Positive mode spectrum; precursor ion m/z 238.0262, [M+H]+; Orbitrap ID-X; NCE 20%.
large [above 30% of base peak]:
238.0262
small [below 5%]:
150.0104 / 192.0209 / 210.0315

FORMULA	C11H8ClNO3
SMILES	Cc1oc(-c2ccc(Cl)cc2)nc1C(=O)O
